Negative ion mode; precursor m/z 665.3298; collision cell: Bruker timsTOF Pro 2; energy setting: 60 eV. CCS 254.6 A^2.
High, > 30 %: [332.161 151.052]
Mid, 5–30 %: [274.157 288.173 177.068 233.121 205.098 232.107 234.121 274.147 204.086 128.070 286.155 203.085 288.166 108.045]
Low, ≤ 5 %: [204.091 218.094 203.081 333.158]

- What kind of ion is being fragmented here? [2M-H]-
- So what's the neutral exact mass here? 333.1689
- Formula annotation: C17H23N3O4
- Report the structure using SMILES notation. Cc1ccc(C(=O)NC2CC(N(CC(=O)O)CC3CC3)C2)c(=O)[nH]1
